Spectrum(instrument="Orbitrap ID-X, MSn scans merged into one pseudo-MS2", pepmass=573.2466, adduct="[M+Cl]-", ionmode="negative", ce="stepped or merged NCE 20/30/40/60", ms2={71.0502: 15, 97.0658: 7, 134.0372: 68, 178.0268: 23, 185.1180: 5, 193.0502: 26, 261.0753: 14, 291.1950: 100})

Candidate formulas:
C28H42O10 (-1.1 ppm), C29H43FO6S (+1.4 ppm), C21H39F5N4O6 (-3.3 ppm), C20H43ClN10OS2 (+3.9 ppm), C26H47FO6S2 (-4.9 ppm); 144 CHNOPSFCl formulas within 5 ppm
Which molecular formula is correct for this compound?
C28H42O10
Exercise: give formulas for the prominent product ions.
291.1950 C18H27O3-; 71.0502 C4H7O-
